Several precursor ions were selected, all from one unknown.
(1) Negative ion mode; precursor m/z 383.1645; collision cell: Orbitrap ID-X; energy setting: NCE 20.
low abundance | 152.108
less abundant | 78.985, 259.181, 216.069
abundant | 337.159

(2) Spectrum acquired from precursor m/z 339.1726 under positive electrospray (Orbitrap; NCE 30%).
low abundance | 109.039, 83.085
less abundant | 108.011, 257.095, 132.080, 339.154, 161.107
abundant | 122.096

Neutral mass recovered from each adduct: 338.1663 from 383.1645 as [M+HCOO]-, 338.1653 from 339.1726 as [M+H]+.
1. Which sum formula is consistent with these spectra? C17H26N2O3S
2. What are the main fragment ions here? from the [M+HCOO]- precursor, 337.159 C17H25N2O3S-; 259.181 C16H23N2O-; 216.069 C9H14NO3S-; 78.985 CH3O2S-
3. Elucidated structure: Cc1ccc(C)c(NC(=O)CN(C2CCCCC2)S(C)(=O)=O)c1
4. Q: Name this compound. 2-[cyclohexyl(methylsulfonyl)amino]-N-(2,5-dimethylphenyl)acetamide
